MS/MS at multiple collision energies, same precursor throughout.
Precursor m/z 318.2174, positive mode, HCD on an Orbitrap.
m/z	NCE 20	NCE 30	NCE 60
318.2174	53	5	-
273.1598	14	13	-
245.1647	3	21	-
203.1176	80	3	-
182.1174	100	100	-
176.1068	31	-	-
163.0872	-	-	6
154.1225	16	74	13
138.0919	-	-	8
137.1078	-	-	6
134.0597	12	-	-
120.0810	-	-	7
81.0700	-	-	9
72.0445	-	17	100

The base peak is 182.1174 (C10H16NO2+) when the collision energy is low and 72.0445 (C3H6NO+) when it is high.
What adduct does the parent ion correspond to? [M+H]+. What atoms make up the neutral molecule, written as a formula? C18H27N3O2. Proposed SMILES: O=C(Nc1cncc(C(C)C)c1)C1CCC(C(=O)N(C)C)CC1.
